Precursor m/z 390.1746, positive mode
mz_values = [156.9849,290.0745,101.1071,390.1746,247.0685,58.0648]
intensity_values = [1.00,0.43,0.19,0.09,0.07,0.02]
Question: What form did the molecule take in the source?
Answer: [M+H]+
Question: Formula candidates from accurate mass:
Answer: C21H25ClFN3O (+0.8 ppm), C20H25FN3O2P (+1.2 ppm), C14H27N7O2S2 (+1.4 ppm), C19H30ClFNO2P (-3.5 ppm); 44 CHNOPSFCl formulas within 5 ppm
Question: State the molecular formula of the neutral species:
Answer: C21H25ClFN3O
Question: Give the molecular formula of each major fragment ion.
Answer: 290.0745 C16H14ClFNO+, 156.9849 C7H3ClFO+, 101.1071 C5H13N2+
Question: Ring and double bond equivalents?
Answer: 10
Question: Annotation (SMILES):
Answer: Cc1ccc(C(CNC(=O)c2c(F)cccc2Cl)N2CCN(C)CC2)cc1
Question: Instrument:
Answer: Orbitrap ID-X
Question: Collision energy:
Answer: merged NCE 20/30/60
